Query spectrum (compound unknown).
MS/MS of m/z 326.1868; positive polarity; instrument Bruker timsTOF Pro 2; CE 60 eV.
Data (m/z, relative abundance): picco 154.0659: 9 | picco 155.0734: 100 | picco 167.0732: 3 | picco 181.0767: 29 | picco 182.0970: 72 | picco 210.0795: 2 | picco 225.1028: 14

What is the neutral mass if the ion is [M+H]+? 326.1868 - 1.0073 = 325.1795 Da.
We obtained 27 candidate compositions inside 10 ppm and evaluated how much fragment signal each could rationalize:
C10H25FN7O2P +1.2 ppm, 54%
C19H23N3O2 +1.5 ppm, 100%
C12H20FN9O +6.3 ppm, 84%
C15H19N9 +9.8 ppm, 93%
The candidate C19H23N3O2 wins on explained fragment intensity; error +1.5 ppm, RDBE 10.
Here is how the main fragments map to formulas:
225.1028 C14H13N2O+, loss of C5H11NO
182.0970 C13H12N+, loss of C6H12N2O2
181.0767 C12H9N2+, loss of C7H15NO2
155.0734 C11H9N+, loss of C8H15N2O2
154.0659 C11H8N+, loss of C8H16N2O2
Cleavage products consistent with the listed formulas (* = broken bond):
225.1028 *C(=O)NC(C)c1ccc(-c2ccncc2)cc1
182.0970 *C(C)c1ccc(-c2ccncc2)cc1
181.0767 *NC(*)c1ccc(-c2ccncc2)cc1
155.0734 *c1ccc(-c2ccncc2)cc1
Hence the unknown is c1(C(C)NC(=O)N(CCO)C2CC2)ccc(-c2ccncc2)cc1, corresponding to C19H23N3O2.
